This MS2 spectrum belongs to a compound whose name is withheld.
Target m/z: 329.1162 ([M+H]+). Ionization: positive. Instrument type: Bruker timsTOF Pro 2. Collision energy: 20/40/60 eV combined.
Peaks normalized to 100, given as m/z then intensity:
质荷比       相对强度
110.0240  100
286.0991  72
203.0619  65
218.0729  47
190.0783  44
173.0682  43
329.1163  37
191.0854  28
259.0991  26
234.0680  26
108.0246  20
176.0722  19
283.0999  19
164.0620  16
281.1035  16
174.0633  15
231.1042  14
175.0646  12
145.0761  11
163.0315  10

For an [M+H]+ ion, the uncharged species has mass 329.1162 - 1.0073 = 328.1089 Da.
67 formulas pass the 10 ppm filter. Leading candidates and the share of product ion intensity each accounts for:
C15H13FN6O2 +1.6 ppm, 100%
C12H14F2N6O3 -1.9 ppm, 100%
C13H18FN4O3P -3.4 ppm, 93%
C10H14ClFN10 +4.2 ppm, 93%
Coverage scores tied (C15H13FN6O2, C12H14F2N6O3); formula set to C15H13FN6O2 (+1.6 ppm, RDBE 12).
Given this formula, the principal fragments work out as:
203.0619 C11H8FN2O+, loss of C4H6N4O
110.0240 C5H4NO2+, loss of C10H10FN5
108.0246 C6H3FN+, loss of C9H11N5O2
These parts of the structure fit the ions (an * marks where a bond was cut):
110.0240 *C(=O)c1cc(C)on1
108.0246 *Nc1ccc(F)c(*)c1
Taken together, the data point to Cc1cc(C(=O)Nc2ccc(F)c(-n3nnnc3C3CC3)c2)no1 (C15H13FN6O2).
